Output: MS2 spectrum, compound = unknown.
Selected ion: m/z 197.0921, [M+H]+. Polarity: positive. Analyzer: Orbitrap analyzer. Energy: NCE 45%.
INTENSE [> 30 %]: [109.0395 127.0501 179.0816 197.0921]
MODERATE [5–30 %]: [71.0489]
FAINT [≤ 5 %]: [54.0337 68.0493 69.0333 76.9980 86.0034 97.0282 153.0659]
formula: C9H12N2O3
smiles: Cn1nc(C(=O)O)cc1C1CCCO1
